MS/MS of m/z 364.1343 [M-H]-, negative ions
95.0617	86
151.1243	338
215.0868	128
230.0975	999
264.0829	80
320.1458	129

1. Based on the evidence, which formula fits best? C17H23N3O4S
2. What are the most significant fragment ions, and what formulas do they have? 320.1458 C16H22N3O2S-, 264.0829 C12H14N3O2S-, 151.1243 C9H15N2-, 95.0617 C5H7N2-
3. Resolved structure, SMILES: c1(C)c(S(=O)(=O)NCc2ccc(C(=O)O)cc2)c(C)nn1CC(C)C
4. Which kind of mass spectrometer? Bruker timsTOF Pro 2
5. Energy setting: 40 eV
6. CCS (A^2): 182.6
